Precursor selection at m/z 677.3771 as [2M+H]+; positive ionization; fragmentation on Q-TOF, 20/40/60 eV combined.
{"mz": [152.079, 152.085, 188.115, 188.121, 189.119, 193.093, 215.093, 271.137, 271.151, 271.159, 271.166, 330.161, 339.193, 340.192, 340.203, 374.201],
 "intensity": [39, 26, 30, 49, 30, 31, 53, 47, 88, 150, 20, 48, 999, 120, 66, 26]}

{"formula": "C18H22N6O", "smiles": "Cc1ccccc1-c1cc(NC(=O)NCCCn2ccnc2)n(C)n1", "name": "1-[3-(1H-imidazol-1-yl)propyl]-3-[1-methyl-3-(2-methylphenyl)-1H-pyrazol-5-yl]urea"}
